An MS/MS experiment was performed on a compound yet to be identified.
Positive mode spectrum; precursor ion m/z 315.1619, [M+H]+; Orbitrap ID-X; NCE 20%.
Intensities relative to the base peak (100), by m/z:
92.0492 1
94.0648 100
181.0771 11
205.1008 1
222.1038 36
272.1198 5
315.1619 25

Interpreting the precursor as [M+H]+ gives M = 315.1619 - 1.0073, i.e. 314.1546 Da.
Elemental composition C17H19FN4O (+1.1 ppm, RDBE 10), picked from 15 formulas within 5 ppm.
Main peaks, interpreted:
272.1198 C15H15FN3O+, loss of C2H5N
222.1038 C11H13FN3O+, loss of C6H7N
181.0771 C9H10FN2O+, loss of C8H10N2
94.0648 C6H8N+, loss of C11H12FN3O
The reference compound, Cc1nc(C(=O)N2CCN(Cc3cccnc3)CC2)ccc1F, has the formula C17H19FN4O.
